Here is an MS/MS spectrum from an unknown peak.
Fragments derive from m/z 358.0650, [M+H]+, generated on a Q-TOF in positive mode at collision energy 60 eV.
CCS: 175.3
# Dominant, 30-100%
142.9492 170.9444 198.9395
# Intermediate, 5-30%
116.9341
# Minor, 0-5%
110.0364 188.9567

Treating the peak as [M+H]+ leaves a neutral of 358.0650 - 1.0073 = 357.0577 Da.
Elemental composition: C15H20BrNO4, +0.4 ppm, RDBE 6.
Candidate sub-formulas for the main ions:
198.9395 C7H4BrO2+, loss of C8H17NO2
170.9444 C6H4BrO+, loss of C9H17NO3
142.9492 C5H4Br+, loss of C10H17NO4
Proposed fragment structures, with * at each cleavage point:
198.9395 *Oc1cc(Br)ccc1C(*)=O
170.9444 *Oc1cc(Br)ccc1*
Pretty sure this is CC(C)Oc1cc(Br)ccc1C(=O)NC(C)C(C)C(=O)O - formula checks out as C15H20BrNO4.
